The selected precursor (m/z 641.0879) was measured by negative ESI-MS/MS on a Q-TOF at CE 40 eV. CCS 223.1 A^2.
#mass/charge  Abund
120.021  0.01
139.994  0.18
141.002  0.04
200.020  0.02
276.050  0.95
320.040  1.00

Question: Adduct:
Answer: [2M-H]-
Question: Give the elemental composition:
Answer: C15H12FNO4S
Question: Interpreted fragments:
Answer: 320.040 C15H11FNO4S-; 276.050 C14H11FNO2S-; 139.994 C6H4O2S-
Question: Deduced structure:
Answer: O=C(O)c1ccc(S(=O)(=O)N2CCc3ccc(F)cc32)cc1
